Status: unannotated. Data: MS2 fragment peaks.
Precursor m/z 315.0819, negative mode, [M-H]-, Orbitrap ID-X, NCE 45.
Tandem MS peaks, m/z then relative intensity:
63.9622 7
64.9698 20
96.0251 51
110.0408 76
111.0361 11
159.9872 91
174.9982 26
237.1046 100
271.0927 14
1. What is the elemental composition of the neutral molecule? C13H17FN2O4S
2. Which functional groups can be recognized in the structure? carboxylic acid; sulfonamide; pyridine; piperidine; aryl fluoride
3. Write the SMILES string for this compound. CCC1(C(=O)O)CCN(S(=O)(=O)c2cncc(F)c2)CC1
